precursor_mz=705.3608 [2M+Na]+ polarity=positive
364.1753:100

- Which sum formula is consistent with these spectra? C18H23N5O2
- Fragment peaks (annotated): 364.1753 C18H23N5NaO2+
- Equivalents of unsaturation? 10
- Instrument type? Bruker timsTOF Pro 2
- Energy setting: stepped 20/40/60 eV
- Collision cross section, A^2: 275.4
